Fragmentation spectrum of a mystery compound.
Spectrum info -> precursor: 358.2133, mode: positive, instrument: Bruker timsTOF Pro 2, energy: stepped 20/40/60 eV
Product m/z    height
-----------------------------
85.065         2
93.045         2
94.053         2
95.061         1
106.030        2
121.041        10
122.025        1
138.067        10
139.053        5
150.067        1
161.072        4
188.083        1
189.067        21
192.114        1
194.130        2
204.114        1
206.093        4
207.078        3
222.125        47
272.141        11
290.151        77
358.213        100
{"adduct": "[M+H]+", "neutral_mass": "357.2052", "precursor_ion": "C20H28N3O3+", "fragments": "290.151 C15H20N3O3+; 272.141 C15H18N3O2+; 222.125 C11H16N3O2+; 206.093 C10H12N3O2+; 189.067 C10H9N2O2+; 161.072 C9H9N2O+; 121.041 C6H5N2O+", "formula": "C20H27N3O3", "rdbe": "9", "groups": "amide, pyridine", "smiles": "O=C(Nc1cc(C(=O)N(CC2CCCO2)C2CCCC2)ccn1)C1CC1"}
